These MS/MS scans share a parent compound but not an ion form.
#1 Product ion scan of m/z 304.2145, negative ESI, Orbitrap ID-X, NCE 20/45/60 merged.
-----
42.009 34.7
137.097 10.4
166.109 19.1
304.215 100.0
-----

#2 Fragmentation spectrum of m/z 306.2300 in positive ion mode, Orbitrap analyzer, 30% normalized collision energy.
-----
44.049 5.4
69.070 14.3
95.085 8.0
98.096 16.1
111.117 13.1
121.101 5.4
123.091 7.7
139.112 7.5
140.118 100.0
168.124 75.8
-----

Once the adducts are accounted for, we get 305.2218 from 304.2145 as [M-H]-, 305.2227 from 306.2300 as [M+H]+.
FORMULA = C16H27N5O
FRAGMENTS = from the [M-H]- precursor, 166.109 C7H12N5-; 137.097 C9H13O-
SMILES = CC1CCCCC1CC(=O)N1CCCC(Cc2nn[nH]n2)C1
